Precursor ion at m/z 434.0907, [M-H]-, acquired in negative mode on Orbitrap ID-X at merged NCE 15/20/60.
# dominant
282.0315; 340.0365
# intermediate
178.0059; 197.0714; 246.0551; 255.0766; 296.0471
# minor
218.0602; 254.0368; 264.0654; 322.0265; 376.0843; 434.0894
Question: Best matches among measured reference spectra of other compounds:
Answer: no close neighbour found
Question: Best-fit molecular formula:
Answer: C23H18ClN3O4
Question: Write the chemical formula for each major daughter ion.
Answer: 376.0843 C21H15ClN3O2-, 255.0766 C14H11N2O3-, 246.0551 C16H8NO2-, 197.0714 C12H9N2O-, 178.0059 C9H5ClNO-
Question: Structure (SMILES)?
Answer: O=C(O)COc1ccccc1C(Nc1ccccn1)c1cc(Cl)c2cccnc2c1O
Question: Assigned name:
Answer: Mcl1-IN-1
